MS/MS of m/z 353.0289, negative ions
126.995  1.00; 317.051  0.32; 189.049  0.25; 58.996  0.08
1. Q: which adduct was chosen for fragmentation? [M+Cl]-
2. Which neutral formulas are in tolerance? C13H18O5S2 (-0.2 ppm), C16H15ClN2OS (+0.4 ppm), C15H15N2O2PS (+1.0 ppm), C12H16FN2O3PS (-2.6 ppm), C19H8F2N2O (-3.1 ppm); 36 CHNOPSFCl formulas within 5 ppm
3. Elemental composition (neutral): C16H15ClN2OS
4. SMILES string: Clc1ccc(OCCSCc2nc3ccccc3[nH]2)cc1
5. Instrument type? Orbitrap ID-X, MSn scans merged into one pseudo-MS2
6. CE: NCE 15/20/40/60 merged
